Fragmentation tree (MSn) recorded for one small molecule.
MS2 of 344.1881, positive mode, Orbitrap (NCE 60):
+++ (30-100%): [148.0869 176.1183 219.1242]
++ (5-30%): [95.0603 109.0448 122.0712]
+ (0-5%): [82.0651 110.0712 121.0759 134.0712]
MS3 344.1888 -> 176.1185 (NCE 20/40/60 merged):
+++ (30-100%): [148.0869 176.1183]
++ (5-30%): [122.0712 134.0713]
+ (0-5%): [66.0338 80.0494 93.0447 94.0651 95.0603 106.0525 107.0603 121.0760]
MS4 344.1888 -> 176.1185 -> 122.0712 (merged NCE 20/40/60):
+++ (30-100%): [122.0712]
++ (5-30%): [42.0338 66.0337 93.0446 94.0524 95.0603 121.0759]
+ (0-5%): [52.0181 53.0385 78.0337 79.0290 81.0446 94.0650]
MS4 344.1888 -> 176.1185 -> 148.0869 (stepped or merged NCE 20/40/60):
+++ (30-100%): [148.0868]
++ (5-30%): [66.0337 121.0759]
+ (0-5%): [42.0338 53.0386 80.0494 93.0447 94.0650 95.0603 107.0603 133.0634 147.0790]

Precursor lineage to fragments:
C18H23FN5O+ -(C8H9FN2O)-> C10H14N3+ -(C4H6)-> C6H8N3+
C18H23FN5O+ -(C8H9FN2O)-> C10H14N3+ -(C2H4)-> C8H10N3+
Q: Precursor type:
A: [M+H]+
Q: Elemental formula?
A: C18H22FN5O
Q: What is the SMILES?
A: Cc1ccc(N2CCCC(NC(=O)NCc3cccc(F)c3)C2)nn1
